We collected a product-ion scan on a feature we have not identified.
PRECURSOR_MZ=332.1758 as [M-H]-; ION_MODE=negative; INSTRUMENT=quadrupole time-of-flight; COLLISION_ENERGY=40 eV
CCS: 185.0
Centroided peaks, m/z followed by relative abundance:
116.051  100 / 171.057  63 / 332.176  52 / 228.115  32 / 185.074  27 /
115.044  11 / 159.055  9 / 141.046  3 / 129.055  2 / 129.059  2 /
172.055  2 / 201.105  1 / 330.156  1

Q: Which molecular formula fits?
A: C21H23N3O
Q: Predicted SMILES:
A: O=C(NCCCN1CCc2ccccc2C1)c1ccc2cc[nH]c2c1
